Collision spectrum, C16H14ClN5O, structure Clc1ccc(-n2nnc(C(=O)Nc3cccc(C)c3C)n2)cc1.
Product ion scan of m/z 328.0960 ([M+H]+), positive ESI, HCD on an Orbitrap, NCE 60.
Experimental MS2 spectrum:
98.999 97
126.010 100
126.066 49
127.018 58
129.010 41
139.005 73
145.076 24
146.060 28
